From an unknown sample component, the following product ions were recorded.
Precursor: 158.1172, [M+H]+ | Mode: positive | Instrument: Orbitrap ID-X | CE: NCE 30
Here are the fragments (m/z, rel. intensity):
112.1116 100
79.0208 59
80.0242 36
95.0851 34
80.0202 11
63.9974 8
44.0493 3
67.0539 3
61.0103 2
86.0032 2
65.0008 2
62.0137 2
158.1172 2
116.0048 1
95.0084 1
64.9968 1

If [M+H]+ is correct, the neutral compound is 158.1172 - 1.0073 = 157.1099 Da.
The 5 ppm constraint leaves C8H15NO2 alone (-2.3 ppm, RDBE 2).
Assign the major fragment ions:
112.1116 C7H14N+, loss of formic acid (or H2O + CO) (CH2O2)
95.0851 C7H11+, loss of CH5NO2
44.0493 C2H6N+, loss of C6H10O2
Here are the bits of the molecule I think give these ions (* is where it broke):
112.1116 *C1(N)CCCCC1C
95.0851 *C1(*)CCCCC1C
Any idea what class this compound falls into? Carboxylic acids and derivatives
Pretty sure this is 1-Amino-2-methylcyclohexanecarboxylic acid, C8H15NO2, SMILES CC1CCCCC1(N)C(=O)O.
